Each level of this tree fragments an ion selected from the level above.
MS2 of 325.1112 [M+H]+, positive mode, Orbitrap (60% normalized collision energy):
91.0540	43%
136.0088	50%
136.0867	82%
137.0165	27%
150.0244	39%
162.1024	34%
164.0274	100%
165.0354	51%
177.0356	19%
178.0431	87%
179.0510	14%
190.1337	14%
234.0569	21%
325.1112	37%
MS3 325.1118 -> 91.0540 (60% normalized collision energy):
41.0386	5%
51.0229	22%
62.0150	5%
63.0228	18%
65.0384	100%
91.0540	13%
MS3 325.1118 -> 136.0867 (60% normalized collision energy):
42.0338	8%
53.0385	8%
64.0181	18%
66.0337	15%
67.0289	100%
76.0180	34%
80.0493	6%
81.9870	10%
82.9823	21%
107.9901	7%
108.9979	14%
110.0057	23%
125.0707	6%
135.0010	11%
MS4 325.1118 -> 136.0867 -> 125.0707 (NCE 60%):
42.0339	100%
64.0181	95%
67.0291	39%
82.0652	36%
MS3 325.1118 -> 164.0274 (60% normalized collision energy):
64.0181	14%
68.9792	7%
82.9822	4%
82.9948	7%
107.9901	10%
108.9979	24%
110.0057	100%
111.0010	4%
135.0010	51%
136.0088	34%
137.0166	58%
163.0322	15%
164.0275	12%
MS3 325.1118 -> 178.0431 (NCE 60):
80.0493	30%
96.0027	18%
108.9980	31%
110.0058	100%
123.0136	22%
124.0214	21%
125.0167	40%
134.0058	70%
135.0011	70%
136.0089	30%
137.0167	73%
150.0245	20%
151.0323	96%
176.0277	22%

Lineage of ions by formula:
C17H17N4OS+ -(C10H10N4OS)-> C7H7+
C17H17N4OS+ -(C10H11NO)-> C7H6N3S+
C17H17N4OS+ -(C9H9NO)-> C8H8N3S+
Question: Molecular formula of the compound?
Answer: C17H16N4OS
Question: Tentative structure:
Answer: O=C1CN(c2ncnc3ccsc23)CCN1Cc1ccccc1
